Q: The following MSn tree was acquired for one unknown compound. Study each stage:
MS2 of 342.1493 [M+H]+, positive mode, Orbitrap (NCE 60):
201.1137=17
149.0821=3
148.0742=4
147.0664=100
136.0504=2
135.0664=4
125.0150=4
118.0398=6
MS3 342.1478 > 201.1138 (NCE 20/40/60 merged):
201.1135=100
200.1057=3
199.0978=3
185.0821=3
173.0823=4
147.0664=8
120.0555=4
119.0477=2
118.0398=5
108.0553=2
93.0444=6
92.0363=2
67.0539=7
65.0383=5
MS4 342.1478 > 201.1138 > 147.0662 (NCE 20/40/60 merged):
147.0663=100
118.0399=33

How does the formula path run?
C18H21ClN5+ -(C7H8ClN)-> C11H13N4+ -(C4H6)-> C7H7N4+
Formula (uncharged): C18H20ClN5
Q: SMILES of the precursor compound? c1cc(Cl)ccc1CC1(N)CCN(c2ncnc3[nH]ccc23)CC1
